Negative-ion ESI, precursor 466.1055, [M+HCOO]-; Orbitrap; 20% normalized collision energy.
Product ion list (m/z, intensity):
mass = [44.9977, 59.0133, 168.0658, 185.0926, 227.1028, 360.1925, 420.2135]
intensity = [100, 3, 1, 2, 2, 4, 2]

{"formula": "C20H18F3N3O2S", "smiles": "Cn1cc(S(=O)(=O)N2Cc3ccccc3C(c3ccccc3)C2)c(C(F)(F)F)n1"}
